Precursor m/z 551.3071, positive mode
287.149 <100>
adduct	[2M+Na]+
formula	C13H20N4O2
rdbe	6
instrument	Bruker timsTOF Pro 2
collision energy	20/40/60 eV combined
ccs	245.7
